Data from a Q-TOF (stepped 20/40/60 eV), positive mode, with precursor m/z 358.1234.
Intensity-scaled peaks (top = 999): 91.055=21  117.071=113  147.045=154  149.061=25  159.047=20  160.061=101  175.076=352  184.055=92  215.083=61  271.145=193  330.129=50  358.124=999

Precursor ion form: [M+H]+. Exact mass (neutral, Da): 357.1147. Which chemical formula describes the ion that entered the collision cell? C18H20N3O3S+. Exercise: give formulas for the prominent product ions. 330.129 C17H20N3O2S+, 184.055 C7H10N3OS+, 175.076 C11H11O2+, 147.045 C9H7O2+, 117.071 C9H9+. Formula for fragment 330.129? C17H20N3O2S+. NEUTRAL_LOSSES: CO (carbon monoxide) to 330.129. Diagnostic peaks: 91.055 = benzyl/tropylium. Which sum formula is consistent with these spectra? C18H19N3O3S. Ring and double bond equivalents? 11. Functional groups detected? amide; benzene ring. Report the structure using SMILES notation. CCc1ccc2oc(C(=O)Nc3nnc(CC(C)C)s3)cc(=O)c2c1. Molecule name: 6-ethyl-N-[5-(2-methylpropyl)-1,3,4-thiadiazol-2-yl]-4-oxo-4H-chromene-2-carboxamide.
